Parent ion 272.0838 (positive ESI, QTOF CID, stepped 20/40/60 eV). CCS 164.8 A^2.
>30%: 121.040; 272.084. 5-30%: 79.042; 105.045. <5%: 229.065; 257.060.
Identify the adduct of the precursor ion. [M+H]+. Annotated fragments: 79.042 C5H5N+. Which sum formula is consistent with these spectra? C14H10FN3O2. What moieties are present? methoxy, benzene ring, pyridine, aryl fluoride. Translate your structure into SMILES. COc1ccc(-c2nc(-c3ccncc3)no2)c(F)c1.
